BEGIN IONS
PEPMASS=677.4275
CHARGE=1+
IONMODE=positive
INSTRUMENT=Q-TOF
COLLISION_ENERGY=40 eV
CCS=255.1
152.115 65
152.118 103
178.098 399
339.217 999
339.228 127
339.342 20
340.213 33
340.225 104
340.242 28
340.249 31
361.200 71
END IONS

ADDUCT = [2M+H]+
NEUTRAL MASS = 338.2107
FORMULA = C20H26N4O
FRAGMENTS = 339.217 C20H27N4O+, 178.098 C9H12N3O+, 152.118 C8H14N3+
SMILES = CC1(CNC(=O)N2CCC(c3ccn[nH]3)CC2)Cc2ccccc2C1
